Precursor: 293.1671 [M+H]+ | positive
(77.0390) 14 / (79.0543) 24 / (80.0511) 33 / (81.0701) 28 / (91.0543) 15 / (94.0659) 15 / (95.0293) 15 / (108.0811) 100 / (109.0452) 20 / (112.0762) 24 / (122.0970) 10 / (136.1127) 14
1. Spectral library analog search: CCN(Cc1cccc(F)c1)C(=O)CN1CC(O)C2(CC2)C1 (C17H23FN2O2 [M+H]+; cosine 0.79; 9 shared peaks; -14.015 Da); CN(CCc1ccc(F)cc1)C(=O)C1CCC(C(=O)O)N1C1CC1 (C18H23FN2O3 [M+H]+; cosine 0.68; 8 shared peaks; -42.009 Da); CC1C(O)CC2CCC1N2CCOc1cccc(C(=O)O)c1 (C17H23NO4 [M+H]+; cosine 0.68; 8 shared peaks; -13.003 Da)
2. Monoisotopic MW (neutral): 292.1587
3. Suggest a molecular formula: C16H21FN2O2
4. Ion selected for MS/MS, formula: C16H22FN2O2+
5. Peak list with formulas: 112.0762 C6H10NO+; 109.0452 C7H6F+; 108.0811 C7H10N+; 95.0293 C6H4F+; 91.0543 C7H7+; 81.0701 C6H9+; 79.0543 C6H7+; 77.0390 C6H5+
6. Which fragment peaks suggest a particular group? 109.0452 = fluorobenzyl, 77.0390 = phenyl
7. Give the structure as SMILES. NC(=O)C12CCCC1CN(CCOc1ccc(F)cc1)C2
8. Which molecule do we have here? rac-(3aR,6aR)-2-[2-(4-fluorophenoxy)ethyl]-octahydrocyclopenta[c]pyrrole-3a-carboxamide
9. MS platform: Bruker timsTOF Pro 2
10. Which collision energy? 60 eV
11. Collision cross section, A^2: 169.4
